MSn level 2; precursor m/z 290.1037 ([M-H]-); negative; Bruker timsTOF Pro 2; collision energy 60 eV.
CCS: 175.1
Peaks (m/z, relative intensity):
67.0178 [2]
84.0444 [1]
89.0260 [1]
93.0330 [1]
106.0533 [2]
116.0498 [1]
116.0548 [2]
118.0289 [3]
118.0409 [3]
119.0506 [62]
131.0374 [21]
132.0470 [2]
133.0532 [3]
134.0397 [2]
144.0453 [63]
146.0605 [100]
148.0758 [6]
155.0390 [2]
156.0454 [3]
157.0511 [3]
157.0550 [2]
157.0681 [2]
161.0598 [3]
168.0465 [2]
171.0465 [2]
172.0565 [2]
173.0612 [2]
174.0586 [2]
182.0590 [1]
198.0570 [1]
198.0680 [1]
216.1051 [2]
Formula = C15H17NO5
Smiles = OC(=O)C(NC(=O)C1CCCO1)c1ccc2c(c1)CCO2
